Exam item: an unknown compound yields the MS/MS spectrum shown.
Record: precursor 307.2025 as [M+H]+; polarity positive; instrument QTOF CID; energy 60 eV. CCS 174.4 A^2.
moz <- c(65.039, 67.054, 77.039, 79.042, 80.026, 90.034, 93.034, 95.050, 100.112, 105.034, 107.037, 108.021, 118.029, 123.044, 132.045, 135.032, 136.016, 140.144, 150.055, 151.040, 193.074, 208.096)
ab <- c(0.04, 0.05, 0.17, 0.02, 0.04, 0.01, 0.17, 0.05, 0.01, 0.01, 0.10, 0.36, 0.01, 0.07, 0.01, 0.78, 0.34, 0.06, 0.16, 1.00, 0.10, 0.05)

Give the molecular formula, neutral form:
C17H26N2O3
What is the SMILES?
COc1cccc(C(=O)NC(C)CN2CCCC(C)C2)c1O
